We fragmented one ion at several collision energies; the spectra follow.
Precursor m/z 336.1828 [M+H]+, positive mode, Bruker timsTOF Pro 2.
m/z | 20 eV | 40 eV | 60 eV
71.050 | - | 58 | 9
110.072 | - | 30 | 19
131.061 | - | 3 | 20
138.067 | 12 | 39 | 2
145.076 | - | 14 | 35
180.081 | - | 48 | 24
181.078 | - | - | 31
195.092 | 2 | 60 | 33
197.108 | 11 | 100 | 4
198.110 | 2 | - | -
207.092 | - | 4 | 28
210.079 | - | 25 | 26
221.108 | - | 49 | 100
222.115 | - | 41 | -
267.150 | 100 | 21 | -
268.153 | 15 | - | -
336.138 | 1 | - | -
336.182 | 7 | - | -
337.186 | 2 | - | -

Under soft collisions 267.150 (C17H19N2O+) leads; under hard collisions 221.108 (C15H13N2+) leads.
- What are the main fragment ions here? 267.150 C17H19N2O+, 222.115 C15H14N2+, 221.108 C15H13N2+, 207.092 C14H11N2+, 197.108 C13H13N2+, 195.092 C13H11N2+, 181.078 C12H9N2+, 180.081 C13H10N+
- Elemental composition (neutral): C19H21N5O
- Write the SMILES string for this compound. CN(c1ccccc1)c1ccccc1NC(=O)CCCn1cncn1
